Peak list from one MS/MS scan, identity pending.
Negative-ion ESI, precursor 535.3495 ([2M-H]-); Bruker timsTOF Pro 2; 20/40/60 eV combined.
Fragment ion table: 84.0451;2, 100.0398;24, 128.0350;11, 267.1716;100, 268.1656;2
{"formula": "C14H24N2O3", "smiles": "C1CCCC2CCCN(C(=O)CN(C)CC(=O)O)C12"}
